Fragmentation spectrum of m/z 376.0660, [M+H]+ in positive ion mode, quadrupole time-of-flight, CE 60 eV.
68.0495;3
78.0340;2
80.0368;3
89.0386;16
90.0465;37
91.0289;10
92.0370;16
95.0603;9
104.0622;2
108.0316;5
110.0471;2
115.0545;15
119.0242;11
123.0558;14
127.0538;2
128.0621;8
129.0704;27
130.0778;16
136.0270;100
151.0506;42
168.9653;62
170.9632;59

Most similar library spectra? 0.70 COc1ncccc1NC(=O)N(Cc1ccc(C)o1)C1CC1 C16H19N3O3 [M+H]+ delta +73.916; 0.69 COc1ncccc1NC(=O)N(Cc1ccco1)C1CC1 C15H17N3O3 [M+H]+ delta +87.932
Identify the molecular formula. C17H18BrN3O2
Assign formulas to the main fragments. 168.9653 C7H6Br+, 151.0506 C7H7N2O2+, 136.0270 C6H4N2O2+, 130.0778 C10H10+, 129.0704 C10H9+, 92.0370 C5H4N2+, 90.0465 C7H6+, 89.0386 C7H5+
Going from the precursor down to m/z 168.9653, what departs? C10H13N3O2
Best-matching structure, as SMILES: COc1ncccc1NC(=O)N1CC(Cc2ccccc2Br)C1
